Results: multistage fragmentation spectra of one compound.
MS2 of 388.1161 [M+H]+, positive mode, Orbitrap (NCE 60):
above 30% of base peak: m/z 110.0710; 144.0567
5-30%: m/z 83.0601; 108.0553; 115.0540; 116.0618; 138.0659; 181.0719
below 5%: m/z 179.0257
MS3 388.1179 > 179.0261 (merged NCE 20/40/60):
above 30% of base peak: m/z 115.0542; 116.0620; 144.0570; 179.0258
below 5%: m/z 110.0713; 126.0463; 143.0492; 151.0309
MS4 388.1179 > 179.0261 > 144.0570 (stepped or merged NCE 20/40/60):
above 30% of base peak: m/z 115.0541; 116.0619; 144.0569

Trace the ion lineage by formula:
C18H19ClN5O3+ -(C8H11N5O2)-> C10H8ClO+ -(Cl)-> C10H8O+
- Write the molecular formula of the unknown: C18H18ClN5O3
- Structure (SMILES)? Cn1ccnc1C1(CNC(=O)C2CC2c2ccc(Cl)cc2)NC(=O)NC1=O
